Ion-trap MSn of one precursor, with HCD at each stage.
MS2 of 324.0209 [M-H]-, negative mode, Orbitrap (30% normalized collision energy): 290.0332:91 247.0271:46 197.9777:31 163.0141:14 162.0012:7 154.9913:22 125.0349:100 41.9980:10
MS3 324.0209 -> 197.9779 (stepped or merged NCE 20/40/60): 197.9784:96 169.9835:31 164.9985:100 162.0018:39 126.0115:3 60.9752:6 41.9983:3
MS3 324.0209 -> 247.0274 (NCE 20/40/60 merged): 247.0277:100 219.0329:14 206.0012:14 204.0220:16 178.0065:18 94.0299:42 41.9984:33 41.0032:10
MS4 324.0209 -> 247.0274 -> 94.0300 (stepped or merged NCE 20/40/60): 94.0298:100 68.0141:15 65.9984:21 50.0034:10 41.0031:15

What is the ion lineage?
C13H11ClN3O3S- -(C5H6N2O2)-> C8H5ClNOS-
Question: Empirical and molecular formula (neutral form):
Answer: C13H12ClN3O3S
Question: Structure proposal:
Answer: O=C(CSCc1cc(=O)[nH]c(=O)[nH]1)Nc1ccc(Cl)cc1
